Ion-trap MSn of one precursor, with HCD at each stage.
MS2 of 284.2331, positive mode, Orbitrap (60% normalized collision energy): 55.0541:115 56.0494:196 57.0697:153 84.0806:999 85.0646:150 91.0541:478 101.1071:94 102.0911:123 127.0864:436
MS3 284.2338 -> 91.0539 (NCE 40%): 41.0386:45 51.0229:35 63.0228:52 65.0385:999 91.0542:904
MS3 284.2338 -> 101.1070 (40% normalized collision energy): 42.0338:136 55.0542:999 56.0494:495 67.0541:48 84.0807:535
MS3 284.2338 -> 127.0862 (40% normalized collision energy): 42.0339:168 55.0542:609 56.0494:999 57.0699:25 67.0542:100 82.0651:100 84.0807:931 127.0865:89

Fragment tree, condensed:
C15H30N3O2+ -(C10H17NO2)-> C5H13N2+
C15H30N3O2+ -(C9H19NO)-> C6H11N2O+
Which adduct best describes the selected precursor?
[M+H]+
Formula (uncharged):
C15H29N3O2
Structure, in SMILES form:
CC(C)(C)N1CCC(NC(=O)NCC2CCCO2)CC1
